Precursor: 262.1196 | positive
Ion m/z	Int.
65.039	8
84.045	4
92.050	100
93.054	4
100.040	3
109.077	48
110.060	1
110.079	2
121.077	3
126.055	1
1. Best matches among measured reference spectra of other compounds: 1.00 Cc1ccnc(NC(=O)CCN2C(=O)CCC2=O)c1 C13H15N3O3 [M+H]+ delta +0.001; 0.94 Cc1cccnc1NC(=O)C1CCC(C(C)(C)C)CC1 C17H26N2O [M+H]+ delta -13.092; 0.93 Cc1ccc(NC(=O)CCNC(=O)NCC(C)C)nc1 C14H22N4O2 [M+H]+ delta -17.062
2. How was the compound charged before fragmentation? [M+H]+
3. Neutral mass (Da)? 261.1113
4. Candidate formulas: C13H15N3O3 (+3.8 ppm), C11H17F2N3S (+4.6 ppm), C11H12FN7 (-5.7 ppm), C9H19F3NO2P (+6.8 ppm), C8H15F4N3O2 (+8.7 ppm); 15 CHNOPSFCl formulas within 10 ppm
5. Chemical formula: C13H15N3O3
6. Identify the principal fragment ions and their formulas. 109.077 C6H9N2+, 92.050 C6H6N+, 84.045 C4H6NO+
7. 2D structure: Cc1cccc(NC(=O)CCN2C(=O)CCC2=O)n1
8. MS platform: Bruker timsTOF Pro 2
9. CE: 60 eV
